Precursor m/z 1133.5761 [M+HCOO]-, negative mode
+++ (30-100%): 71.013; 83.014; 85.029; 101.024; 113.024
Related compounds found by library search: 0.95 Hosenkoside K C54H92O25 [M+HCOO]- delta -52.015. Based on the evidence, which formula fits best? C54H88O22. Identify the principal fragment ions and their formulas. 113.024 C5H5O3-; 101.024 C4H5O3-; 85.029 C4H5O2-; 83.014 C4H3O2-; 71.013 C3H3O2-. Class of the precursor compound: Lipids and lipid-like molecules > Prenol lipids > Terpene glycosides. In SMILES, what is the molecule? CC1OC(OC2C(CO)OC(OC3C(O)C(CO)OC(OC4CCC5(C)C(CCC6(C)C5C=CC57OCC8(CCC(C)(C)CC85)C(O)CC67C)C4(C)CO)C3OC3OC(C)C(O)C(O)C3O)C(O)C2O)C(O)C(O)C1O. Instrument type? Orbitrap ID-X. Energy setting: 60% (normalized).
